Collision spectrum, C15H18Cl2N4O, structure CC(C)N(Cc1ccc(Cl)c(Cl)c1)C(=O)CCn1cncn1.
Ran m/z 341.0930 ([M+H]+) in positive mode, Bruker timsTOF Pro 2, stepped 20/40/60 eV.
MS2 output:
123.000, 5; 158.977, 100; 230.014, 7; 272.062, 51; 341.094, 15
Ion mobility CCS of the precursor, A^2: 169.6
